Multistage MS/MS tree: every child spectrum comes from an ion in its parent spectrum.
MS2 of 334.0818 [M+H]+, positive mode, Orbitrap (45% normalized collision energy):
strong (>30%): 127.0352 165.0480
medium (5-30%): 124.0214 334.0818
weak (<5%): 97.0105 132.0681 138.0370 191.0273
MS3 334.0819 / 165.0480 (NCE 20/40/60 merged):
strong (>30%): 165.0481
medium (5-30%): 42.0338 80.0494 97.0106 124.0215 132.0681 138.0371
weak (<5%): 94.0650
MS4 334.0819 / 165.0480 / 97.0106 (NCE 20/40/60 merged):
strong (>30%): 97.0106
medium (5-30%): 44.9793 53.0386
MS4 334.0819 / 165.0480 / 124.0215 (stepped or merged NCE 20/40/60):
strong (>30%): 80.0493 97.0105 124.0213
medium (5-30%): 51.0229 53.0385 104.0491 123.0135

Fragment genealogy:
C16H14F2N3OS+, minus C8H5F2NO gives C8H9N2S+, minus C2H3N gives C6H6NS+
Q: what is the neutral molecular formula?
C16H13F2N3OS
Give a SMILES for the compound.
Cn1nc(-c2cccs2)cc1C(=O)NCc1ccc(F)cc1F
